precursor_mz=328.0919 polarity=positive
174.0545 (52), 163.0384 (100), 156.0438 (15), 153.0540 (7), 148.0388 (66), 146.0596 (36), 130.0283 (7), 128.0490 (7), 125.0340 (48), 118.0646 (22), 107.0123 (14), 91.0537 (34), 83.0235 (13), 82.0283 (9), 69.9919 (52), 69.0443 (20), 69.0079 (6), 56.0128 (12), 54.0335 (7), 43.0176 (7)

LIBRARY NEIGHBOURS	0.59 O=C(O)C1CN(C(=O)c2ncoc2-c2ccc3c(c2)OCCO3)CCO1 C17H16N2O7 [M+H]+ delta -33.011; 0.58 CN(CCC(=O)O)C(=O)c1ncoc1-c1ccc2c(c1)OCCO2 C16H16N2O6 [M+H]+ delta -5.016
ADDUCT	[M+H]+
FORMULA	C16H13N3O5
GROUPS	amide; benzene ring
SMILES	Cc1cc(NC(=O)c2cc(-c3ccc4c(c3)OCCO4)on2)no1
INSTRUMENT	Orbitrap ID-X
COLLISION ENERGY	60% (normalized)
